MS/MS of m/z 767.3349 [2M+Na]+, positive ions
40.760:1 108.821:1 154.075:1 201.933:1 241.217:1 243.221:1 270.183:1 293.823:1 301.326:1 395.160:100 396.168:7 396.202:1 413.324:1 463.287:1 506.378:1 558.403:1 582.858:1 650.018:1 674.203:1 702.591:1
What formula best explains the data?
C20H25ClN4O
Which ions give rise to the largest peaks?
395.160 C20H25ClN4NaO+
Substructures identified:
amide; tertiary amine; benzene ring; pyrrolidine; imidazole; aryl chloride
Putative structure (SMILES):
Cn1ccnc1C1CN(CCc2ccc(Cl)cc2)CC1NC(=O)C1CC1
Instrument:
Bruker timsTOF Pro 2
Collision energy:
20 eV
CCS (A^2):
265.8
